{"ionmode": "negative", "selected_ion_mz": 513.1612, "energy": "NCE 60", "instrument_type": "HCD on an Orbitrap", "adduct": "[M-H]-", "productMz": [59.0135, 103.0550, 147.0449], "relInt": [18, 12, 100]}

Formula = C23H30O13
Class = Cinnamic acids and derivatives / Cinnamic acid esters
Smiles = c1ccccc1C=CC(=O)OC1C(CO)OC(CO)(OC2OC(COC(C)=O)C(O)C(O)C2O)C1O
